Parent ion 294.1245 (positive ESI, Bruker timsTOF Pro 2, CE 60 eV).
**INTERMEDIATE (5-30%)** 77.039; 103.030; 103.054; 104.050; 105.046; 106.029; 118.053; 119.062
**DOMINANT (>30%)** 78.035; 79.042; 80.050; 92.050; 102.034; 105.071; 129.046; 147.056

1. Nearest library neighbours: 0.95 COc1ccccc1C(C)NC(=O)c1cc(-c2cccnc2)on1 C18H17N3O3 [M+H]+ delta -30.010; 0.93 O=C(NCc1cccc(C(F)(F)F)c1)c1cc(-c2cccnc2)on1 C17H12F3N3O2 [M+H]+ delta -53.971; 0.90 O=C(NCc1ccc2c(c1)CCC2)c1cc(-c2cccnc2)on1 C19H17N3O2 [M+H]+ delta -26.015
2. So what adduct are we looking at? [M+H]+
3. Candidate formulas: C17H15N3O2 (+2.7 ppm), C14H19ClF3N (+4.8 ppm), C12H21FNO4P (-6.8 ppm), C10H12FN9O (+8.0 ppm); 27 CHNOPSFCl formulas within 10 ppm
4. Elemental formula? C17H15N3O2
5. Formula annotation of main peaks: 147.056 C8H7N2O+, 129.046 C8H5N2+, 105.071 C8H9+, 102.034 C7H4N+, 80.050 C5H6N+, 79.042 C5H5N+, 78.035 C5H4N+, 77.039 C6H5+
6. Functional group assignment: amide; benzene ring; pyridine
7. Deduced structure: Cc1ccc(CNC(=O)c2cc(-c3cccnc3)on2)cc1
